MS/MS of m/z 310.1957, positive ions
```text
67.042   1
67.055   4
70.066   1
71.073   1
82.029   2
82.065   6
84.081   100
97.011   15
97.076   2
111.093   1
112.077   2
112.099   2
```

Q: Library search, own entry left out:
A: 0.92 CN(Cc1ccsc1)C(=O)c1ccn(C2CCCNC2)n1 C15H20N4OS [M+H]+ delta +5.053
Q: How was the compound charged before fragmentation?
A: [M+H]+
Q: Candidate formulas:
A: C13H28FN3O2S (-0.7 ppm), C14H32NO2PS (-2.3 ppm), C16H27N3OS (+3.0 ppm); 16 CHNOPSFCl formulas within 10 ppm
Q: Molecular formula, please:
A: C16H27N3OS
Q: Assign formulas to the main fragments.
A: 97.011 C5H5S+, 84.081 C5H10N+, 82.065 C5H8N+, 67.055 C5H7+
Q: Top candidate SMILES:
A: CC(CNC(=O)N1CCCC(N(C)C)C1)Cc1cccs1
Q: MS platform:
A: Bruker timsTOF Pro 2
Q: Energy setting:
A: 60 eV
Q: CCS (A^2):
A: 172.3
